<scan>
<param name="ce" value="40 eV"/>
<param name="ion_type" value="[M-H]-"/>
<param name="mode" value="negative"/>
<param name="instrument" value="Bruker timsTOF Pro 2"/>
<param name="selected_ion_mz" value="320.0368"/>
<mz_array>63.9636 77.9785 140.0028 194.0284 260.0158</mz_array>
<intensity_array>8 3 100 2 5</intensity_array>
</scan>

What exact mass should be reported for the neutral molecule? 321.0438
Ion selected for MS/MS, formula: C12H15ClNO5S-
Which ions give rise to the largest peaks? 260.0158 C10H11ClNO3S-; 63.9636 O2S-
Fragment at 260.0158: C10H11ClNO3S-
Assign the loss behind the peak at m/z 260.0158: C2H4O2
MolecularFormula: C12H16ClNO5S
Degrees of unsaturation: 5
Can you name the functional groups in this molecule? ester, methoxy, sulfonamide, benzene ring, aryl chloride
Proposed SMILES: COC(=O)C(C)(C)NS(=O)(=O)c1ccc(OC)c(Cl)c1
